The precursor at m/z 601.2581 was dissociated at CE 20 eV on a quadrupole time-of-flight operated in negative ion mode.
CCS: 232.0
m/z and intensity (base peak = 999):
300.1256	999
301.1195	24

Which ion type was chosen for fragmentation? [2M-H]-
Which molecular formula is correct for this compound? C17H19NO4
Main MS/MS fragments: 300.1256 C17H18NO4-
